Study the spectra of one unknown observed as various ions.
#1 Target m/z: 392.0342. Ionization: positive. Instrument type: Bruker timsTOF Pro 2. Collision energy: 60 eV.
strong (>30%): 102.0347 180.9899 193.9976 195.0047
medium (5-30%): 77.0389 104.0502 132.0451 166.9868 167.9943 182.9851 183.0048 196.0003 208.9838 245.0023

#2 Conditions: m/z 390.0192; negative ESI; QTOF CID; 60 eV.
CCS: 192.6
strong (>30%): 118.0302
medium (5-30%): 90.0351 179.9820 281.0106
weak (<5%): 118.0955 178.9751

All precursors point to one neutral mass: 391.0269 from 392.0342 as [M+H]+, 391.0265 from 390.0192 as [M-H]-.
Neutral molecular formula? C17H11F2N3O2S2
Label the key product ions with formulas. from the [M-H]- precursor, 179.9820 C7H4N2S2-, 118.0302 C7H4NO-, 90.0351 C6H4N-
Canonical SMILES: N#Cc1ccccc1OCC(=O)Nc1nc2ccc(SC(F)F)cc2s1
